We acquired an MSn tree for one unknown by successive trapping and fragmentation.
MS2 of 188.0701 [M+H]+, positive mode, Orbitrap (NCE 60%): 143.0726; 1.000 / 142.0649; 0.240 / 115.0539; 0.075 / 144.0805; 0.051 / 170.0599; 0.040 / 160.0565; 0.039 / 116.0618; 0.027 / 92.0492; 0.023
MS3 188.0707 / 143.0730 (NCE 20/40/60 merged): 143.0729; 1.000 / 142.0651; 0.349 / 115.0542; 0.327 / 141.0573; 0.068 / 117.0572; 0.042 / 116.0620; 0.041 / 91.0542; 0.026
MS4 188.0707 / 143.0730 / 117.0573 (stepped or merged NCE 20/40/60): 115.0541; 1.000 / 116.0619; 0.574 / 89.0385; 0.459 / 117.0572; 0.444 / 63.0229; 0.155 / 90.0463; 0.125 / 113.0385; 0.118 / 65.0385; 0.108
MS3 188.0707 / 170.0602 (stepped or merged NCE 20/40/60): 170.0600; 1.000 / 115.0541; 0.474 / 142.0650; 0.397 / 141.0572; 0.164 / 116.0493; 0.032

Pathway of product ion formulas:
C11H10NO2+, minus CHO2 gives C10H9N+, minus C2H2 gives C8H7N+
C11H10NO2+, minus H2O gives C11H8NO+
Candidate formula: C11H9NO2. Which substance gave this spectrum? 2-(isoquinolin-6-yl)acetic acid. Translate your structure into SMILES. O=C(O)Cc1ccc2cnccc2c1.
